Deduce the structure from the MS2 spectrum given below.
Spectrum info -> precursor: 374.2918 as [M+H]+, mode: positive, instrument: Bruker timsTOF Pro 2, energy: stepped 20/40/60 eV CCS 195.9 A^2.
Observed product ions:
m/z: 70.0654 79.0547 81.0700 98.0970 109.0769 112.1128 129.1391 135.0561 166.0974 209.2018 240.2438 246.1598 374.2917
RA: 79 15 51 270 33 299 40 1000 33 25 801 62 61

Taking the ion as [M+H]+, the neutral mass is 374.2918 - 1.0073 = 373.2845 Da.
A 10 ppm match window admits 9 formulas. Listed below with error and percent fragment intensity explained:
C21H35N5O +1.0 ppm, 100%
C18H36FN5O2 -2.1 ppm, 60%
C19H40N3O2P -3.5 ppm, 60%
The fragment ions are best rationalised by C21H35N5O (delta +1.0 ppm, RDBE 7).
Main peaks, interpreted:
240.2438 C14H30N3+, loss of C7H6N2O
135.0561 C7H7N2O+, loss of C14H29N3
112.1128 C7H14N+, loss of C14H22N4O
98.0970 C6H12N+, loss of C15H24N4O
70.0654 C4H8N+, loss of C17H28N4O
Matched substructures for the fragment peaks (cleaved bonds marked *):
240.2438 *N(C)C1CCCCC1N(C)C1CCN(C)CC1
135.0561 *C(=O)Nc1ccnc(C)c1
98.0970 *C1CCN(C)CC1
Record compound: 3-methyl-3-{2-[methyl(1-methylpiperidin-4-yl)amino]cyclohexyl}-1-(2-methylpyridin-4-yl)urea [C21H35N5O] c1c(NC(=O)N(C)C2CCCCC2N(C)C2CCN(C)CC2)ccnc1C
